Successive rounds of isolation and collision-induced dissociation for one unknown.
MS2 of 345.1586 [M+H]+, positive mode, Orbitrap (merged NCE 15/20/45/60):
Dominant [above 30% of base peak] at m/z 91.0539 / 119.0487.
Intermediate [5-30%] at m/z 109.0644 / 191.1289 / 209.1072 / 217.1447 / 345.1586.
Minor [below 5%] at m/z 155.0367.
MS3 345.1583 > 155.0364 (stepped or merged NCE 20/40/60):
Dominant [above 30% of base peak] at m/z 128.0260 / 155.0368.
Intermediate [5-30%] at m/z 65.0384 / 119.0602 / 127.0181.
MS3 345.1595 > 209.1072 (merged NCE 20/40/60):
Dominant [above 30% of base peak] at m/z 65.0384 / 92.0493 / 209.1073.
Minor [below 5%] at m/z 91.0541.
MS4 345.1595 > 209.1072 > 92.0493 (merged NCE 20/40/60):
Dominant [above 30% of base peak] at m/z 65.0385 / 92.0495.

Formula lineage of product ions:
C22H21N2O2+ -(C8H8O2)-> C14H13N2+ -(C8H7N)-> C6H6N+
Elemental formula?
C22H20N2O2
Write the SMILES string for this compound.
Cc1ccccc1C(=O)Nc1ccccc1NC(=O)c1ccccc1C
